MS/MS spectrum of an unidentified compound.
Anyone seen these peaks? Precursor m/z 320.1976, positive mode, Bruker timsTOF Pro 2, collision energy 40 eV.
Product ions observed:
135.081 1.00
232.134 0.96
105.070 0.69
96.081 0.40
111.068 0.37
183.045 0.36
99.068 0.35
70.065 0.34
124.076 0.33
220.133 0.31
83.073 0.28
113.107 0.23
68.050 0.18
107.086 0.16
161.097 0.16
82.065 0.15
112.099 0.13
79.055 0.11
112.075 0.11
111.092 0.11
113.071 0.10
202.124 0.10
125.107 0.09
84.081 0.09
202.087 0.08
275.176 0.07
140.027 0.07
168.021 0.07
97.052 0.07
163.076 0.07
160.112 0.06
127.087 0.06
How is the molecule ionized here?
[M+H]+
What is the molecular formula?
C17H25N3O3
Identify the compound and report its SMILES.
Cc1cc(C)cc(OCC(=O)N2CCCN(CC(N)=O)CC2)c1
